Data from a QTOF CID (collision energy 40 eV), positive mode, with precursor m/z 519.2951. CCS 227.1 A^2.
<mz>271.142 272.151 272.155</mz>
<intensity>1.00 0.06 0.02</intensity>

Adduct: [2M+Na]+
Formula: C14H20N2O2
Fragments: 271.142 C14H20N2NaO2+
Rdbe: 6
